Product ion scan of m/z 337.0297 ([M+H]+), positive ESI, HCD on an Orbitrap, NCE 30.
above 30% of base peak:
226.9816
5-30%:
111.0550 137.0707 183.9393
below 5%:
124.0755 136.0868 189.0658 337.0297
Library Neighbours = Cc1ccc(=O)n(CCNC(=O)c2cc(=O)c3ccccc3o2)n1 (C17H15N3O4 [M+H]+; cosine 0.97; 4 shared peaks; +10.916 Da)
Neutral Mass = 336.0222
Formula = C13H13BrN4O2
Precursor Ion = C13H14BrN4O2+
Fragments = 226.9816 C8H8BrN2O+; 137.0707 C7H9N2O+; 111.0550 C5H7N2O+
Smiles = Cc1ccc(=O)n(CCNC(=O)c2cncc(Br)c2)n1
